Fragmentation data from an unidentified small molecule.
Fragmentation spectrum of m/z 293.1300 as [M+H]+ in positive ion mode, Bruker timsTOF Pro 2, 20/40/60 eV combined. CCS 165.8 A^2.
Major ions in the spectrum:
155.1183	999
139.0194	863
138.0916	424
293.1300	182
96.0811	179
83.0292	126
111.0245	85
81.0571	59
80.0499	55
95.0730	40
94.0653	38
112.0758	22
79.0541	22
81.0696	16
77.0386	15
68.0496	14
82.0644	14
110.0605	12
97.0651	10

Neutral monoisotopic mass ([M+H]+): 293.1300 - 1.0073 = 292.1227 Da
Accurate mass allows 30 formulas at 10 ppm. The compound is C15H17FN2O3 (+1.4 ppm, 8 rings plus double bonds).
Fragment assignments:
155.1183 C8H15N2O+, loss of C7H3FO2
139.0194 C7H4FO2+, loss of C8H14N2O
138.0916 C8H12NO+, loss of C7H6FNO2
96.0811 C6H10N+, loss of C9H8FNO3
83.0292 C5H4F+, loss of C10H14N2O3
Proposed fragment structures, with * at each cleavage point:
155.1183 *NC(C)Cc1c(C)noc1C
139.0194 *C(=O)c1ccc(F)cc1O
138.0916 *C(C)Cc1c(C)noc1C
The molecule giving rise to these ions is Cc1noc(C)c1CC(C)NC(=O)c1ccc(F)cc1O (C15H17FN2O3).
Note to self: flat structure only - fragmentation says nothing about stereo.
